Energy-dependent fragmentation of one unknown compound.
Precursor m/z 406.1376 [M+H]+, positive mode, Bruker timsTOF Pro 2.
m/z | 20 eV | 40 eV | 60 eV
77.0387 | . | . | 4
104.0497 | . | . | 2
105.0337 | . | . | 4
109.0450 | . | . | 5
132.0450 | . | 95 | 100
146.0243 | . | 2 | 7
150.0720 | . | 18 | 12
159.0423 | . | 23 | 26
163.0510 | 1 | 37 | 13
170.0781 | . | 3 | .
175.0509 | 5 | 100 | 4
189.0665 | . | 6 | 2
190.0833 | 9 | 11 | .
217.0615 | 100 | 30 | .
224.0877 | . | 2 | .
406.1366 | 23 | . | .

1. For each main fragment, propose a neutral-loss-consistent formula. 217.0615 C11H9N2O3+; 190.0833 C9H11F3N+; 159.0423 C8H6F3+
2. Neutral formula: C20H18F3N3O3
3. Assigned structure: [nH]1c(=O)c2ccccc2n(CCC(=O)N(C)Cc2ccccc2C(F)(F)F)c1=O
